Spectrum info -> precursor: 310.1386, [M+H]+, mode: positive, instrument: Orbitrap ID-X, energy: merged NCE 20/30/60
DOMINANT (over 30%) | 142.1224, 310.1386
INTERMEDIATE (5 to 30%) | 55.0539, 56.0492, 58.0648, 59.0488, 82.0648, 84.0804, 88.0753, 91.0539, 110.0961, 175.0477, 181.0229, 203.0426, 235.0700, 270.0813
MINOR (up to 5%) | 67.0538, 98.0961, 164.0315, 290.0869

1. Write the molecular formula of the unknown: C15H20FN3OS
2. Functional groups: methoxy, tertiary amine, aniline nitrogen, benzene ring, piperidine, thiazole, aryl fluoride
3. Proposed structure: COCCN1CCC(Nc2nc3cccc(F)c3s2)CC1
